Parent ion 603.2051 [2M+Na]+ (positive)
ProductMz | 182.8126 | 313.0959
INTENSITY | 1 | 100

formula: C15H15FN2O3
instrument: Bruker timsTOF Pro 2
collision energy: 20/40/60 eV combined
ccs: 220.5
